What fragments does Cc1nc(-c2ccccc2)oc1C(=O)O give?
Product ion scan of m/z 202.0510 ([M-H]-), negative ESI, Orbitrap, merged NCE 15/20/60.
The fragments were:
**5 to 30%** 202.0501 [C11H8NO3-]
**over 30%** 55.0184 117.0340 158.0604 [C10H8NO-]
